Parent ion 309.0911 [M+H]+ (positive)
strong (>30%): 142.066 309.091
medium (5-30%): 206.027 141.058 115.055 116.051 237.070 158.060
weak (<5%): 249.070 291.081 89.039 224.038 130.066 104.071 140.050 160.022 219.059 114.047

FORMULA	C14H16N2O4S
PRECURSOR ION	C14H17N2O4S+
FRAGMENTS	237.070 C11H13N2O2S+, 206.027 C10H8NO2S+, 142.066 C10H8N+
SMILES	c1cc2cccnc2c(S(=O)(=O)N(C)CCC(=O)O)c1C
INSTRUMENT	Bruker timsTOF Pro 2
COLLISION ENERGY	stepped 20/40/60 eV
CCS	160.8
